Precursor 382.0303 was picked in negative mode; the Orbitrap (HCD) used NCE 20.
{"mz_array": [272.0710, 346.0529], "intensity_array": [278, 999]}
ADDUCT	[M+Cl]-
FORMULA	C15H14ClN5OS
FRAGMENTS	346.0529 C15H13ClN5OS-
SMILES	c1(NC(=O)CSc2nc3nc(C)cc(C)n3n2)ccc(Cl)cc1
